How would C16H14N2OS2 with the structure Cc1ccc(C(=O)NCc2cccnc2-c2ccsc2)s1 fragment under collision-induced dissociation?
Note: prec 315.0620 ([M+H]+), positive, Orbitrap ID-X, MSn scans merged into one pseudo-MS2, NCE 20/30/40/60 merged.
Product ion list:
44.979	5
53.039	24
77.038	7	C6H5+
95.049	4
97.011	6	C5H5S+
102.046	5
103.054	4
125.005	47	C6H5OS+
130.065	28
141.057	11
147.026	5
162.037	4	C9H8NS+
172.021	12	C10H6NS+
173.029	20	C10H7NS+
174.037	100	C10H8NS+
315.062	9	C16H15N2OS2+
